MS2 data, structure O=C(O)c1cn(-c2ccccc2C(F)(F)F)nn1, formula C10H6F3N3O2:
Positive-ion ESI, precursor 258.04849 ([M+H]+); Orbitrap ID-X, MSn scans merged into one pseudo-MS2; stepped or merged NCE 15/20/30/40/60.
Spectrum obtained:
114.03369 (100), 145.02580 (41, C7H4F3+), 164.05054 (71), 166.04625 (80), 170.02362 (79), 172.03664 (33), 192.02548 (42), 258.04804 (87, C10H7F3N3O2+)
